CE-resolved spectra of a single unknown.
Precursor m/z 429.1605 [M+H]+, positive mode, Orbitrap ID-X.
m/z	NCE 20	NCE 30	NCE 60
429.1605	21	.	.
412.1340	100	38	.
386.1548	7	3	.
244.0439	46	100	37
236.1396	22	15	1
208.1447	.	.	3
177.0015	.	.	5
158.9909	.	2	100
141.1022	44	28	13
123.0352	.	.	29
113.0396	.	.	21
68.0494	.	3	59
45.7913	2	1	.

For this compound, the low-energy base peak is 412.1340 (C18H23FN3O5S+) and the high-energy base peak is 158.9909 (C6H4FO2S+).
Question: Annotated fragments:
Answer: 412.1340 C18H23FN3O5S+; 244.0439 C10H11FNO3S+; 236.1396 C12H18N3O2+; 158.9909 C6H4FO2S+; 141.1022 C7H13N2O+; 68.0494 C4H6N+
Question: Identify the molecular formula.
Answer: C18H25FN4O5S
Question: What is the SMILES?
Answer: NC(=O)N1CCCC(CNC(=O)C2CC(O)CN2S(=O)(=O)c2ccc(F)cc2)C1
